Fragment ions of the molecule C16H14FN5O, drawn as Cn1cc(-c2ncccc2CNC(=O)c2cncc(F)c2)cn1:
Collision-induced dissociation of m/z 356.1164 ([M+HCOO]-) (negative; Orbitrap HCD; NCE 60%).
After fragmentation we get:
S > 30 %: m/z 96.0248
M 5–30 %: m/z 41.9980,76.0186,139.0304,131.0605,44.9976
W ≤ 5 %: m/z 50.0030,140.0150
